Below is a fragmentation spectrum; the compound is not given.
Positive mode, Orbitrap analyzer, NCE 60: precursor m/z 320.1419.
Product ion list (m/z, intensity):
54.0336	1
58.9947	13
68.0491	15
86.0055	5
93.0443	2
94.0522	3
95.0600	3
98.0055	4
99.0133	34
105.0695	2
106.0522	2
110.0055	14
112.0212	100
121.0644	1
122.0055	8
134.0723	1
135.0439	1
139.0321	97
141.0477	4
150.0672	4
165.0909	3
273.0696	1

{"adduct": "[M+H]+", "formula": "C16H21N3O2S", "smiles": "COc1ccc(CCNCc2cnc(SC)nc2)cc1OC"}
